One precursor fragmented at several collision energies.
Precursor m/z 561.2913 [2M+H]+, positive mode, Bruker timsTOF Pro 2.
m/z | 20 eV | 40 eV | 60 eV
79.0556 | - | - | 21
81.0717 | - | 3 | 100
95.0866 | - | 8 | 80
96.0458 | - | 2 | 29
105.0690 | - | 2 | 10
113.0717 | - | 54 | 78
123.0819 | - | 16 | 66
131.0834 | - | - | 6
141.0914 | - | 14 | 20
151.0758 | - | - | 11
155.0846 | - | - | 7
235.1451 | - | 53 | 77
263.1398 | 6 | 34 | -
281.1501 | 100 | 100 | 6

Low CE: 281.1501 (C14H21N2O4+) most intense. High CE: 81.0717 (C6H9+) most intense.
{"fragments": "281.1501 C14H21N2O4+; 263.1398 C14H19N2O3+; 235.1451 C13H19N2O2+; 151.0758 C9H11O2+; 141.0914 C8H13O2+; 123.0819 C8H11O+; 113.0717 C5H9N2O+; 96.0458 C5H6NO+", "formula": "C14H20N2O4", "smiles": "Cc1noc(C)c1NC(=O)CC1CCC(C(=O)O)CC1"}
